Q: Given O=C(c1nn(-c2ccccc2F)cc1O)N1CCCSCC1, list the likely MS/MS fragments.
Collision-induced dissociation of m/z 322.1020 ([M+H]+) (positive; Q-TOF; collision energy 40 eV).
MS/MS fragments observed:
(205.0412,100) C10H6FN2O2+
(118.0687,18) C5H12NS+
(122.0404,13)
